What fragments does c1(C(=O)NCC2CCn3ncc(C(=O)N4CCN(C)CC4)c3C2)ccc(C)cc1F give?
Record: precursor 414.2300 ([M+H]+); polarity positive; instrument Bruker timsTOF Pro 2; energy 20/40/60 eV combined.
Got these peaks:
314.1301:100[C17H17FN3O2+] 296.1198:63[C17H15FN3O+] 414.2306:57[C22H29FN5O2+] 161.0715:39[C9H9N2O+] 268.0884:14[C15H11FN3O+] 137.0400:11[C8H6FO+] 179.0822:5 240.0930:3[C14H11FN3+] 133.0769:3 106.0652:3[C7H8N+] 225.0724:2 267.0921:2
